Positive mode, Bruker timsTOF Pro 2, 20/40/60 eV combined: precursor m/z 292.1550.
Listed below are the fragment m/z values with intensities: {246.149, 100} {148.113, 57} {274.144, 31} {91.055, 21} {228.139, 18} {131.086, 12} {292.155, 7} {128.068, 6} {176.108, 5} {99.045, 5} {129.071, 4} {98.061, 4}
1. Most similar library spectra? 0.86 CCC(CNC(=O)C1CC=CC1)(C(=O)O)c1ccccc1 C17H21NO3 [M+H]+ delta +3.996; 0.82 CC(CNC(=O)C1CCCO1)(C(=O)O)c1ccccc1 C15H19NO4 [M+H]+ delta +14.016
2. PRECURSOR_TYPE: [M+H]+
3. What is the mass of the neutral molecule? 291.1471
4. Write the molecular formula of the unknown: C16H21NO4
5. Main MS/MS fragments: 274.144 C16H20NO3+; 246.149 C15H20NO2+; 148.113 C10H14N+
6. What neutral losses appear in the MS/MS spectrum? H2O (water) to 274.144; CH2O2 (formic acid (or H2O + CO)) to 246.149
7. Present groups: carboxylic acid; amide; alcohol; benzene ring
8. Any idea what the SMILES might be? CCC(CNC(=O)C1CC(O)C1)(C(=O)O)c1ccccc1
